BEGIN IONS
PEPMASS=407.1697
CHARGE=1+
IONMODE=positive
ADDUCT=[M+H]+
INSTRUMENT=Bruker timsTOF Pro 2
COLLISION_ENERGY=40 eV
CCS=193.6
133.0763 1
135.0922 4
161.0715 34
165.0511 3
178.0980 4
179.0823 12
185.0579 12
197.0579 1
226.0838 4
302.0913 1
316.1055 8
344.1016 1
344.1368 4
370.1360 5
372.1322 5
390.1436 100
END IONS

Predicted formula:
C20H21F3N4O2
Inferred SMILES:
NC(=O)c1cnn2c1CC(CNC(=O)C1(c3cccc(C(F)(F)F)c3)CC1)CC2
